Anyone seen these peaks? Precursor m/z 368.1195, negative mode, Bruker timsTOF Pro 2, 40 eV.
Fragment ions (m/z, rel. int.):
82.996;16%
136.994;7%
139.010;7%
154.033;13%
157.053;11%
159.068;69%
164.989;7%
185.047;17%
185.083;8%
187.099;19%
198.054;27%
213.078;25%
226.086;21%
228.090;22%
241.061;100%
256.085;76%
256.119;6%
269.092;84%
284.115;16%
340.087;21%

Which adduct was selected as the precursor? [M-H]-
Neutral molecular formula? C18H19N5O2S
Compound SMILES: CN(CC(=O)Nc1ccc2nnc(C3CCC3)n2c1)C(=O)c1cccs1
